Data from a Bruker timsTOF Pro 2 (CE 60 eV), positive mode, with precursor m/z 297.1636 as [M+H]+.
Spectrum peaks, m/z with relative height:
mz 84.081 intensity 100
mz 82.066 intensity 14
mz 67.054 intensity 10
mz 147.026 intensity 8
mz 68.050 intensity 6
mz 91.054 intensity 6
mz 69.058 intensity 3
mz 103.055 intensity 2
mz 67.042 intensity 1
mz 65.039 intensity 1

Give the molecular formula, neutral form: C15H24N2O2S. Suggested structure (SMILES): CC(C)c1ccccc1S(=O)(=O)N(C)C1CCNCC1.
